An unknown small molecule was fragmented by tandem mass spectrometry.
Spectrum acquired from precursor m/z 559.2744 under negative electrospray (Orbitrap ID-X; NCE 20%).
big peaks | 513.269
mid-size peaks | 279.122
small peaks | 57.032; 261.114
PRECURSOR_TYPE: [M+HCOO]-. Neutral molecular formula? C26H42O10. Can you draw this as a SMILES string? CC1(CCOC2OC(CO)C(O)C(O)C2O)CCC23OC2(C1)C(O)CC1C(C)(C(=O)O)CCCC13C.
